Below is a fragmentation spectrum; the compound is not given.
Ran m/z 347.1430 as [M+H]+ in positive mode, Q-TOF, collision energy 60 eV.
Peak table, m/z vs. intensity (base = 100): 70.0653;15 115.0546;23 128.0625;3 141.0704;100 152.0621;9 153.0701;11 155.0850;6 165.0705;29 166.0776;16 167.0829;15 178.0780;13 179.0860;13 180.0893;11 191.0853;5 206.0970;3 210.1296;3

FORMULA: C18H22N2O3S
GROUPS: amide; sulfonamide; benzene ring; pyrrolidine
SMILES: CNS(=O)(=O)CC(=O)N1CCCC1Cc1ccc2ccccc2c1
